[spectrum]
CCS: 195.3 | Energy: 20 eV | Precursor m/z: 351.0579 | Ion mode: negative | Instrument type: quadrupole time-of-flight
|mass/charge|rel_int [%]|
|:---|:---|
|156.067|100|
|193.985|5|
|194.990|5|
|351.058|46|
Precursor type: [M-H]-. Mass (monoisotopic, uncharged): 352.0648. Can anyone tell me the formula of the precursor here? C16H16ClN2O3S-. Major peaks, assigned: 193.985 C9H5ClNS-; 156.067 C7H10NO3-. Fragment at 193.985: C9H5ClNS-. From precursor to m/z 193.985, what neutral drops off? C7H11NO3. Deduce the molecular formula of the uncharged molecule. C16H17ClN2O3S. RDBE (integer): 9. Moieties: amide; alcohol; benzene ring; thiazole; aryl chloride. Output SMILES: CC1OCCC1(O)CNC(=O)c1cnc(-c2ccccc2Cl)s1.
